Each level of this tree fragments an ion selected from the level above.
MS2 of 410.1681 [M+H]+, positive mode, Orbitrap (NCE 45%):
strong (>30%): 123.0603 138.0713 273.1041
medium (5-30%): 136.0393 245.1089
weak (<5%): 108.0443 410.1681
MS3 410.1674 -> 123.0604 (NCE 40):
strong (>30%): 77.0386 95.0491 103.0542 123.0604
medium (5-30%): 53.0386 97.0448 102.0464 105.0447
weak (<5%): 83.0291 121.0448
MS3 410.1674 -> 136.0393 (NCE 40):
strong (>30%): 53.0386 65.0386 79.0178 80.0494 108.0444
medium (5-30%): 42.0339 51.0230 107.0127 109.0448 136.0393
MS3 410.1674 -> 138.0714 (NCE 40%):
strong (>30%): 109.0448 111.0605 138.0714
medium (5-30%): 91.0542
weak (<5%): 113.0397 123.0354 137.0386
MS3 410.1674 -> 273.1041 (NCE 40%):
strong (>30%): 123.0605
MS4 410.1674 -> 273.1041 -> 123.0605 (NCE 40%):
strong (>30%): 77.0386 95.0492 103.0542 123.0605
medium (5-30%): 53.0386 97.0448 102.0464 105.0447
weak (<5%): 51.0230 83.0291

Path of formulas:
C23H22F2N3O2+ -(C15H14FN3O2)-> C8H8F+
C23H22F2N3O2+ -(C16H16F2N2)-> C7H6NO2+
C23H22F2N3O2+ -(C15H13FN2O2)-> C8H9FN+
C23H22F2N3O2+ -(C8H8FN)-> C15H14FN2O2+ -(C7H6N2O2)-> C8H8F+
Provide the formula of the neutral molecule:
C23H21F2N3O2
Suggested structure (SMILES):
Cc1cc(CNC(=O)c2cncc(C(=O)NCc3ccc(F)c(C)c3)c2)ccc1F
